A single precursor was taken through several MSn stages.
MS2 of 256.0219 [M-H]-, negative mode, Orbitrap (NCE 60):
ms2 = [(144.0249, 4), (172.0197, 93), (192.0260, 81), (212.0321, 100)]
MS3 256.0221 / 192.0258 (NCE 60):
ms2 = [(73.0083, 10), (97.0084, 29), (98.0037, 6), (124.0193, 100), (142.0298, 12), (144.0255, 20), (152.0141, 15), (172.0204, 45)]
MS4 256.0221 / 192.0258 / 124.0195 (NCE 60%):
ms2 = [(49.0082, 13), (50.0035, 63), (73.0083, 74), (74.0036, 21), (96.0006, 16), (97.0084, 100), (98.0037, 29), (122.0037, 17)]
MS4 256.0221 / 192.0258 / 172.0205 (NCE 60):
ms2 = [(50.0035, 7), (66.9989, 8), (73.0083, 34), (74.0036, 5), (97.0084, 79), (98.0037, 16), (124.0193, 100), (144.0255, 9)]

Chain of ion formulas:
C11H5F3NO3-, minus CHFO2 gives C10H4F2NO-, minus CH2F2O gives C9H2N-
C11H5F3NO3-, minus CHFO2 gives C10H4F2NO-, minus FH gives C10H3FNO-
{"formula": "C11H6F3NO3", "smiles": "O=C(O)c1c[nH]c2c(C(F)(F)F)cccc2c1=O"}
